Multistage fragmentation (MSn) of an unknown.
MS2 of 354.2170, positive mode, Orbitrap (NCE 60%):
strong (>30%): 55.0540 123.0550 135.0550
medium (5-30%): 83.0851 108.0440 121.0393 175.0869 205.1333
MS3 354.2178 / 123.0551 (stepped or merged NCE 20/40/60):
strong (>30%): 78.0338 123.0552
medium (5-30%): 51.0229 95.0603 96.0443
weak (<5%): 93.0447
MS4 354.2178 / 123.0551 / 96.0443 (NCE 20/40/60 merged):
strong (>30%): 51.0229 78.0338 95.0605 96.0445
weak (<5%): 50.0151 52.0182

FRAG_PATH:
C21H28N3O2+, minus C15H21NO gives C6H7N2O+, minus CHN gives C5H6NO+
Question: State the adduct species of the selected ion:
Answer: [M+H]+
Question: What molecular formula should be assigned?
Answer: C21H27N3O2
Question: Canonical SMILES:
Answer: CCC(CC)(CO)CNc1ncccc1C(=O)N1CCc2ccccc21
